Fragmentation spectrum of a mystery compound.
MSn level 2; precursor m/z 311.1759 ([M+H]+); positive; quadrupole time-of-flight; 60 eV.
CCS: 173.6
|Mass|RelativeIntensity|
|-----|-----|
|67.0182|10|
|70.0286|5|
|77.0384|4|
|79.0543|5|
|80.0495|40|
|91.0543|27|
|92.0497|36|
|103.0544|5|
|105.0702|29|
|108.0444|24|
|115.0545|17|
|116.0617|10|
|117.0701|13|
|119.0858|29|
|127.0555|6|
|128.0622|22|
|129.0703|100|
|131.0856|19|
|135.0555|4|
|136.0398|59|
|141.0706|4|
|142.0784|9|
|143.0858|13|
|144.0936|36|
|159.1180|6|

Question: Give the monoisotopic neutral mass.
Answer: 310.1681
Question: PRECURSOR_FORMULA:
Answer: C19H23N2O2+
Question: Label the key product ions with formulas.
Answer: 144.0936 C11H12+, 136.0398 C7H6NO2+, 129.0703 C10H9+, 119.0858 C9H11+, 105.0702 C8H9+, 92.0497 C6H6N+, 91.0543 C7H7+, 80.0495 C5H6N+
Question: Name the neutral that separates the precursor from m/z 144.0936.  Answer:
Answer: C8H11N2O2
Question: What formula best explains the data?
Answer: C19H22N2O2
Question: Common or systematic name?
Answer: 5-[2-(2,5-dimethylphenyl)pyrrolidine-1-carbonyl]-2-methyl-1,4-dihydropyridin-4-one
Question: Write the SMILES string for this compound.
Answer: c1cc(C)cc(C2CCCN2C(=O)c2c[nH]c(C)cc2=O)c1C
